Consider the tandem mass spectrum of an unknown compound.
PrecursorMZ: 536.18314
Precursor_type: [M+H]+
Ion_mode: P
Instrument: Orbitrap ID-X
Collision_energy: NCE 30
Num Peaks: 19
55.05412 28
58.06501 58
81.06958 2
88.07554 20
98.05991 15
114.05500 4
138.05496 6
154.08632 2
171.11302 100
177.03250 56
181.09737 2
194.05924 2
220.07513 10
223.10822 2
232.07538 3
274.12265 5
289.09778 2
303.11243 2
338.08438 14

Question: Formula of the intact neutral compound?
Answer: C23H29F4N3O5S
Question: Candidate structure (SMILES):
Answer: C(=O)(C(=O)NC1CC1)C(CC)NC(=O)C(CS(=O)(=O)CC1CC1)NC(c1ccc(F)cc1)C(F)(F)F
